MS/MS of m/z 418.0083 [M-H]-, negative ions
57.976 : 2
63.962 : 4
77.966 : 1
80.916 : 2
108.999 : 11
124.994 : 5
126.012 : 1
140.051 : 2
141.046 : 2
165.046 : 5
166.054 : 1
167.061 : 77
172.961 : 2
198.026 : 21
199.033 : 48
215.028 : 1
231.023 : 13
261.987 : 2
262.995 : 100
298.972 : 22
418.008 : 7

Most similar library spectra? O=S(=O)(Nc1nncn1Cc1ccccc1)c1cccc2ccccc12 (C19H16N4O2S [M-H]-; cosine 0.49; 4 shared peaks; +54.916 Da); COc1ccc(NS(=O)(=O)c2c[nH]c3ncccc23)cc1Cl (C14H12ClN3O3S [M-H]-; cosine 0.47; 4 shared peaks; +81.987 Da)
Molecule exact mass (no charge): 419.0165
Which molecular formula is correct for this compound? C18H14ClN3O3S2
Write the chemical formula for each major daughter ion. 298.972 C11H8ClN2O2S2-; 262.995 C11H7N2O2S2-; 108.999 C5H3NS-; 63.962 O2S-
Output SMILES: O=C(Nc1ccccc1)NS(=O)(=O)c1cnccc1Sc1ccccc1Cl
MS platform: Orbitrap ID-X, MSn scans merged into one pseudo-MS2
Which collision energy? merged NCE 20/30/40/60
